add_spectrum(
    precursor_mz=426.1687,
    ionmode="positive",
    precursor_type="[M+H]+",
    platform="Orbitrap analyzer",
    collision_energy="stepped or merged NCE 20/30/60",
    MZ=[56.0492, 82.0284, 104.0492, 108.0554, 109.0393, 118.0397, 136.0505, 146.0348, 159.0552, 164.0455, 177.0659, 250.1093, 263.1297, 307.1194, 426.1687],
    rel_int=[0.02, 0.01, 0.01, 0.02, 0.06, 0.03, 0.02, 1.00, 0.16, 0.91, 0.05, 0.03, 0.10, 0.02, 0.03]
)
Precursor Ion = C23H20N7O2+
Formula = C23H19N7O2
Rdbe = 18
Groups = amide, benzene ring, pyrazole, pyrimidine
Smiles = Cc1cc(NC(=O)c2nn(C)c3ccccc23)ccc1NC(=O)c1cnn2cccnc12
